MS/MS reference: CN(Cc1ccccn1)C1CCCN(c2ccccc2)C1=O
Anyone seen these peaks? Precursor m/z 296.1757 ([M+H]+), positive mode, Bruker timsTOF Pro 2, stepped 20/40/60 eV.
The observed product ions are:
77.040 (0.03)(C6H5+)  92.051 (0.04)(C6H6N+)  104.051 (0.06)(C7H6N+)  107.062 (0.06)(C6H7N2+)  121.077 (0.06)(C7H9N2+)  144.082 (0.06)(C10H10N+)  146.097 (1.00)(C10H12N+)  161.108 (0.12)(C10H13N2+)  175.124 (0.07)(C11H15N2+)  189.103 (0.07)(C11H13N2O+)  203.119 (0.06)(C12H15N2O+)  204.126 (0.06)(C12H16N2O+)  296.176 (0.43)(C18H22N3O+)
Ion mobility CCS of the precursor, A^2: 170.1
